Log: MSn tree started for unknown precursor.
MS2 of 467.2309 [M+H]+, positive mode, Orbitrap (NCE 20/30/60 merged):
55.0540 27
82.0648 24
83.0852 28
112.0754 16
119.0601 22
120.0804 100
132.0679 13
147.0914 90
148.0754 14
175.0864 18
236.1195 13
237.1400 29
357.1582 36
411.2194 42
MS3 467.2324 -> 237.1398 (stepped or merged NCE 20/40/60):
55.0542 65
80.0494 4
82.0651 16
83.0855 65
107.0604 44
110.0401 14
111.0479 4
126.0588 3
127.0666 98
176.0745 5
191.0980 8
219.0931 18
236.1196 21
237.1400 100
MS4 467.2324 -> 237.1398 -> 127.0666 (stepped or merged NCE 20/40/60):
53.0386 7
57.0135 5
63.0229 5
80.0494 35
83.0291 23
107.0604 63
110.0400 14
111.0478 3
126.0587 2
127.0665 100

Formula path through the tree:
C23H28FN8O2+ -(C10H10N6O)-> C13H18FN2O+ -(C7H10O)-> C6H8FN2+
Elemental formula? C23H27FN8O2
Translate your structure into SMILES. N1(c2ccc3nnnn3n2)CCC(C(=O)Nc2ccc(F)c(NC(=O)C3CCCCC3)c2)CC1
